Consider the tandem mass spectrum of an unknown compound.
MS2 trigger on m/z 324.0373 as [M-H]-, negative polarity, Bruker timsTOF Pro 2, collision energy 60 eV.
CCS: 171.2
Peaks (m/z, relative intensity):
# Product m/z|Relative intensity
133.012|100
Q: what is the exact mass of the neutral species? 325.0442. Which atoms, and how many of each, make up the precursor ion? C14H14NO4S2-. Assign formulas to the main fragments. 133.012 C8H5S-. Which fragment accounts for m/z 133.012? C8H5S-. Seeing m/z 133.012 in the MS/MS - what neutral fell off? C6H9NO4S. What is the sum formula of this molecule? C14H15NO4S2. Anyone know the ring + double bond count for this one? 8. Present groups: carboxylic acid, sulfonamide, benzene ring, pyrrolidine, thiophene. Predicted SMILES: CC1CCC(C(=O)O)N1S(=O)(=O)c1csc2ccccc12.
